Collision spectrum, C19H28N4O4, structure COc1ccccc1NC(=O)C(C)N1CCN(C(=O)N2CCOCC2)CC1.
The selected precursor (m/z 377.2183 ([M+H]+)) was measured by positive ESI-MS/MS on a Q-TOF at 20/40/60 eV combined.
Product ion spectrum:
mz,intensity,formula
70.0289,3,C3H4NO+
113.1078,5,C6H13N2+
114.0555,17,C5H8NO2+
139.0873,22,C7H11N2O+
150.0919,3,C9H12NO+
157.0984,2,C7H13N2O2+
183.1137,3,C9H15N2O2+
226.1561,100,C11H20N3O2+
262.1560,7,C14H20N3O2+
377.2188,47,C19H29N4O4+
CCS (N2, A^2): 199.8
